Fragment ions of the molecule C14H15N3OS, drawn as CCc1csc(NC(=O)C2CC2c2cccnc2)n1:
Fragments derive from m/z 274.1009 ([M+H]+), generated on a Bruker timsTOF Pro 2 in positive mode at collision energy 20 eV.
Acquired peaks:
>30%	129.049 [C5H9N2S+] 274.102 [C14H16N3OS+] 146.061 [C9H8NO+]
5-30%	118.066 [C8H8N+]
<5%	155.028 [C6H7N2OS+]
Ion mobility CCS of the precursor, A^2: 169.9
